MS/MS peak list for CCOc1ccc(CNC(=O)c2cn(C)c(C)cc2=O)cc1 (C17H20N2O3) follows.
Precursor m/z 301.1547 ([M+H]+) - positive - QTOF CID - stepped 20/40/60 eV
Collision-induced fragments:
77.040[0.095]; 79.055[0.021]; 107.050[1.000]; 135.081[0.724]
